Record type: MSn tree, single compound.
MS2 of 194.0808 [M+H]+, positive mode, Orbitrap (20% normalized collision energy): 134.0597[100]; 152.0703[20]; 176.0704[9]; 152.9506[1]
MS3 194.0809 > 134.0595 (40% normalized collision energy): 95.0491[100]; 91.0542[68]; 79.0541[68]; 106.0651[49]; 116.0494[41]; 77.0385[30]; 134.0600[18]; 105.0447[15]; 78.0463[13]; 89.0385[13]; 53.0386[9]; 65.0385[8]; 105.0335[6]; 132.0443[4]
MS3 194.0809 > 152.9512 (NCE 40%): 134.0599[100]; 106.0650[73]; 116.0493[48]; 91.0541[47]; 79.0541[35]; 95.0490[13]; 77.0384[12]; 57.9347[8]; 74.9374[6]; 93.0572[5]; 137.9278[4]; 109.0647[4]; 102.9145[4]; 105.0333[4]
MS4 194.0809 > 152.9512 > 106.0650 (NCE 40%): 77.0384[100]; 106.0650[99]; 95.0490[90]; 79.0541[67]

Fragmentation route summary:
C10H12NO3+ -(C2H4O2)-> C8H8NO+
FORMULA	C10H11NO3
SMILES	CC(=O)N(C)c1ccccc1C(=O)O
